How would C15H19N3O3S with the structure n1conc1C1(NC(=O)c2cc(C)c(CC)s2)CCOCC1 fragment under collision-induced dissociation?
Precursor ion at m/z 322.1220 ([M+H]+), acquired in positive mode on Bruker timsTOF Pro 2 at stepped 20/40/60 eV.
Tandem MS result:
# M/Z, INTENSITY
153.0382, 1000
110.0189, 65
138.0140, 51
91.0546, 47
